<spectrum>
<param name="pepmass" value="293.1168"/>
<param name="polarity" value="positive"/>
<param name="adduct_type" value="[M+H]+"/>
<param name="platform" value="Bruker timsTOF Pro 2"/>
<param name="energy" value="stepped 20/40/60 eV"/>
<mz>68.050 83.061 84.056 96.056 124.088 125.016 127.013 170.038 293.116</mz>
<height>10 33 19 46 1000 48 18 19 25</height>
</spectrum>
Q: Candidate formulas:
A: C14H17ClN4O (+1.5 ppm), C12H13FN6O2 (+3.8 ppm), C12H22ClN2O2P (-4.2 ppm), C9H19F3N2O3S (+9.2 ppm); 40 CHNOPSFCl formulas within 10 ppm
Q: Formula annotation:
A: C14H17ClN4O
Q: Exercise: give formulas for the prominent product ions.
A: 125.016 C7H6Cl+, 124.088 C6H10N3+
Q: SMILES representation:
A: Cc1nc(C(C)(C)NC(=O)Cc2ccc(Cl)cc2)n[nH]1
